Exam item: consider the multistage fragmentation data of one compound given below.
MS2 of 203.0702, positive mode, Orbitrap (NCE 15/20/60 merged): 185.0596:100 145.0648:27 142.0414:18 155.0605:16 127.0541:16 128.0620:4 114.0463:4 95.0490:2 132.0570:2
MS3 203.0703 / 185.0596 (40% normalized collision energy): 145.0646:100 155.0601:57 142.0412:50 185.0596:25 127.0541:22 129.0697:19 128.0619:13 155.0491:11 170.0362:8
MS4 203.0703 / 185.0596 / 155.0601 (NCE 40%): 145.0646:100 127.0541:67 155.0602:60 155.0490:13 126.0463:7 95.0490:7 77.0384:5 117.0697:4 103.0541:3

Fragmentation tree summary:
C12H11O3+, minus H2O gives C12H9O2+
- What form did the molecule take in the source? [M+H]+
- Composition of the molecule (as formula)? C12H10O3
- Report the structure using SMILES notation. COc1cc2ccccc2cc1C(=O)O
- Name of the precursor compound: 3-Methoxy-2-naphthoic acid
